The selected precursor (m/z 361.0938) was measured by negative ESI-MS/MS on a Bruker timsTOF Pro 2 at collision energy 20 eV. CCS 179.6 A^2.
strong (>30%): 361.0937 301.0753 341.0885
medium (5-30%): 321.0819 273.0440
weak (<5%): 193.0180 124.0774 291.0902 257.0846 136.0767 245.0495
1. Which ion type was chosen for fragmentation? [M-H]-
2. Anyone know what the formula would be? C16H18ClF3N2O2
3. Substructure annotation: alcohol, urea, benzene ring, pyrrolidine, trifluoromethyl, aryl chloride
4. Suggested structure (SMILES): O=C(NC(c1ccc(Cl)cc1)C(F)(F)F)N1CCC2CCC(O)C21
